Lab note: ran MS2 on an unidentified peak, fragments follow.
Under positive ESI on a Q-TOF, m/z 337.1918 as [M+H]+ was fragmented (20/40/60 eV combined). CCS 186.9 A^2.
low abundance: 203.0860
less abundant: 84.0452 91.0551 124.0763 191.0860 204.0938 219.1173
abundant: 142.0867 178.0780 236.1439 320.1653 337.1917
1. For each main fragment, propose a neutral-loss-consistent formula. 320.1653 C21H22NO2+; 236.1439 C17H18N+; 219.1173 C17H15+; 178.0780 C14H10+; 142.0867 C7H12NO2+
2. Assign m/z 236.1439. C17H18N+
3. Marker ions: 91.0551 = benzyl/tropylium
4. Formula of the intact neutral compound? C21H24N2O2
5. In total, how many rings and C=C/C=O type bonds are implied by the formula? 11
6. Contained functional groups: amide; alcohol; primary amine; benzene ring
7. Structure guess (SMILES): NCC(O)CC(=O)NCC1CC2c3ccccc3C1c1ccccc12
